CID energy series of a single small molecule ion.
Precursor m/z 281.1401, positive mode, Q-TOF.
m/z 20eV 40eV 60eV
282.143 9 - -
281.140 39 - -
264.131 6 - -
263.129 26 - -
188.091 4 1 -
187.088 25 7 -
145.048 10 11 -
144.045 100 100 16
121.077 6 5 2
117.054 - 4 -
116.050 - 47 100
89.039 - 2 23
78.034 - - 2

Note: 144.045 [C9H6NO+] is the top peak at low CE, replaced by 116.050 [C8H6N+] once the energy is high.
Ionization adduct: [M+H]+. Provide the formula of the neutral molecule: C16H16N4O. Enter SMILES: O=C(NCCNc1ccccn1)c1ccc2cc[nH]c2c1. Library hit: N-{2-[(pyridin-2-yl)amino]ethyl}-1H-indole-6-carboxamide.
